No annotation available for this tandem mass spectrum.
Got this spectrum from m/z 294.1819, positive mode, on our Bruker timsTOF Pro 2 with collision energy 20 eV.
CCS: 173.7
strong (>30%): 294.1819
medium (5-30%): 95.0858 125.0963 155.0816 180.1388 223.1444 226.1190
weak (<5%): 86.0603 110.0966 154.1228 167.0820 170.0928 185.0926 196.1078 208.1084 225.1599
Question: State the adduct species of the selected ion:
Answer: [M+H]+
Question: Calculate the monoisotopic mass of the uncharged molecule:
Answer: 293.1739
Question: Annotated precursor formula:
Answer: C15H24N3O3+
Question: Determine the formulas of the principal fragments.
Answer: 226.1190 C10H16N3O3+, 180.1388 C11H18NO+, 155.0816 C7H11N2O2+, 125.0963 C8H13O+, 95.0858 C7H11+
Question: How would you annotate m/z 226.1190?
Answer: C10H16N3O3+
Question: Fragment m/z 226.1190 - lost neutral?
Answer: C5H8
Question: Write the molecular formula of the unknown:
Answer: C15H23N3O3
Question: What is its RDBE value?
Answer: 6
Question: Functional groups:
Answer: tertiary amine
Question: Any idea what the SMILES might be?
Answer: C1CCC12CC(N1CC(OCc3nc(C)no3)C1)CCO2
